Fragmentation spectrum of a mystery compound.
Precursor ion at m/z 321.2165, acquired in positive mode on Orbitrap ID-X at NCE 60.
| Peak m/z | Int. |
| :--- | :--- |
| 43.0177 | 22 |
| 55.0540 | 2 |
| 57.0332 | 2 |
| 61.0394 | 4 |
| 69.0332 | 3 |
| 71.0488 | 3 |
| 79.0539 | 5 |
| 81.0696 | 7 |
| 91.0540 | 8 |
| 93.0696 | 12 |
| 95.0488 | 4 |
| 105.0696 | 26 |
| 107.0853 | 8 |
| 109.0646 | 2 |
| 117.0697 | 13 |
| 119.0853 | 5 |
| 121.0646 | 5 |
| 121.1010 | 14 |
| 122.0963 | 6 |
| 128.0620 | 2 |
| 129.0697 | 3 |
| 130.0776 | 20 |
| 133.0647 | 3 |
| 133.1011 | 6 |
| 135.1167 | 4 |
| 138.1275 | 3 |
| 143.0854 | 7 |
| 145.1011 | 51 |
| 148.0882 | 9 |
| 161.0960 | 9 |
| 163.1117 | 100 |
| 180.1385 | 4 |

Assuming [M+H]+, what neutral mass results? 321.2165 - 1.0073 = 320.2092 Da.
5 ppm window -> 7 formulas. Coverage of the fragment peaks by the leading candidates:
C12H29N6O2P +0.8 ppm, 31%
C18H28N2O3 -2.4 ppm, 100%
C11H25FN8O2 +2.4 ppm, 37%
C11H28N8OS -4.5 ppm, 28%
The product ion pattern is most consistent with C18H28N2O3 (mass error -2.4 ppm, RDBE 6).
Explained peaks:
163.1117 C11H15O+, loss of C7H14N2O2
148.0882 C10H12O+, loss of C8H17N2O2
145.1011 C11H13+, loss of C7H16N2O3
130.0776 C10H10+, loss of C8H19N2O3
121.1010 C9H13+, loss of C9H16N2O3
117.0697 C9H9+, loss of C9H20N2O3
105.0696 C8H9+, loss of C10H20N2O3
93.0696 C7H9+, loss of C11H20N2O3
43.0177 C2H3O+, loss of C16H26N2O2
Annotation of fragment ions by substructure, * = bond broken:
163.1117 *C1CC(C)(C)Cc2oc(C)cc21
Solution: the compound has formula C18H28N2O3 and SMILES Cc1cc2c(o1)CC(C)(C)CC2NC(=O)NC1CCC(O)CC1.
